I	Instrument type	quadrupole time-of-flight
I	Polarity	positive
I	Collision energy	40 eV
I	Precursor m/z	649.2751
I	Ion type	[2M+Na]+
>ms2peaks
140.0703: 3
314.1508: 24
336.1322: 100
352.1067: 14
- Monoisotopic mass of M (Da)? 313.1426
- What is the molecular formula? C17H19N3O3
- Annotated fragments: 336.1322 C17H19N3NaO3+; 140.0703 C7H10NO2+
- Can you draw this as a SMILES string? O=C(CN1CCCCC1=O)NCc1cc(=O)[nH]c2ccccc12
